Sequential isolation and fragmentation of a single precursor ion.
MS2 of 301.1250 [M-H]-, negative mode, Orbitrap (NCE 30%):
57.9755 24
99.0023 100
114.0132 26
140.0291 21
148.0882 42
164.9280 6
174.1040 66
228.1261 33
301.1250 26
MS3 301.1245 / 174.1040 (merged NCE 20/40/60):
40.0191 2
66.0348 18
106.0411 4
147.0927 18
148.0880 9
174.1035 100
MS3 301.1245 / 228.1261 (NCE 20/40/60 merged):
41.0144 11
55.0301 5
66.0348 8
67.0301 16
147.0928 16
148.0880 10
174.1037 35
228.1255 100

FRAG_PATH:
C14H17N6S-, minus C4H5N3S gives C10H12N3-
FORMULA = C14H18N6S
SMILES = Cc1cc(NC2CN(c3nnc(C)s3)C2)nc(C2CC2)n1
